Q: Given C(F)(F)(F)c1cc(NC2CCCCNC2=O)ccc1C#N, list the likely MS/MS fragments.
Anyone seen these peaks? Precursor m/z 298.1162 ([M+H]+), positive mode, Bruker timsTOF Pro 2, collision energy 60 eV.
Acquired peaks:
abundant (> 30 %) at m/z 170.022 [C8H3F3N+]; 155.061; 197.034 [C9H4F3N2+].
less abundant (5–30 %) at m/z 84.082 [C5H10N+]; 199.049 [C9H6F3N2+]; 205.058; 198.030; 223.048 [C11H6F3N2+]; 191.043; 167.042 [C8H5F2N2+]; 211.049 [C10H6F3N2+]; 142.053 [C9H6N2+].
Collision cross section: 170.3
